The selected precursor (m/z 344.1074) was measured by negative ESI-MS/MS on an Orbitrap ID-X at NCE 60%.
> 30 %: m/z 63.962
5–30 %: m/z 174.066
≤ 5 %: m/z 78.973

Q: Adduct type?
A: [M-H]-
Q: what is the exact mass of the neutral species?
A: 345.1147
Q: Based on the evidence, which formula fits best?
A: C17H19N3O3S
Q: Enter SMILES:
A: Cc1cccc(CS(=O)(=O)NCc2ccc(-c3ccnn3C)o2)c1
